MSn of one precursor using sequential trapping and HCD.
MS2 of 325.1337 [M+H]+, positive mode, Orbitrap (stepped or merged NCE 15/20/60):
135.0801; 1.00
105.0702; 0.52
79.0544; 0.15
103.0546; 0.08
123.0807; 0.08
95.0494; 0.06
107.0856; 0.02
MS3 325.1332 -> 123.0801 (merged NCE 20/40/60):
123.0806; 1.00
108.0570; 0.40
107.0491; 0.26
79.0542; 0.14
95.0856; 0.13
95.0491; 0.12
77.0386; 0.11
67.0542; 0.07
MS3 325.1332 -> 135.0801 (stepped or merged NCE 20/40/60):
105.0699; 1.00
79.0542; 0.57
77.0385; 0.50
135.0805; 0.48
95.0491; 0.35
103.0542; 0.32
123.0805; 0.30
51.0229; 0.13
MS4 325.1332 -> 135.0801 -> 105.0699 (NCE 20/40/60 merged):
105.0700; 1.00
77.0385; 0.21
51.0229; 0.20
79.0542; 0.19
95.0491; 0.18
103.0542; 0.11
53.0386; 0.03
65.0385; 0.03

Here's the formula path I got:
C14H21N4O3S+ -(C6H10N4O2S)-> C8H11O+
C14H21N4O3S+ -(C5H10N4O2S)-> C9H11O+ -(CH2O)-> C8H9+
- Composition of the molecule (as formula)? C14H20N4O3S
- Structure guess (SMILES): COc1ccc(C)cc1Cn1nnc(C(C)(C)S(C)(=O)=O)n1
